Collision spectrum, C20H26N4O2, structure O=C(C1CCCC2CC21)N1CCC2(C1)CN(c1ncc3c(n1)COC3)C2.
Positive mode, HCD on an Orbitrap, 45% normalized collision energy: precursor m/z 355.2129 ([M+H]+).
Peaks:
- INTENSE, above 30% of base peak: 95.085 216.113 122.071 150.066 96.080 67.054
- MODERATE, 5-30%: 188.118 202.097 110.060 259.119 231.124 355.212
